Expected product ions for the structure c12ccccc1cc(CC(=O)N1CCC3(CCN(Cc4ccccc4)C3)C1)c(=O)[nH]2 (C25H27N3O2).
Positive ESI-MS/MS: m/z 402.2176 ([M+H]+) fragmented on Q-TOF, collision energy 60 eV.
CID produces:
- 91.0545	0.63
- 96.0808	0.02
- 103.0542	0.02
- 128.0497	0.02
- 130.0654	0.28
- 158.0605	1.00
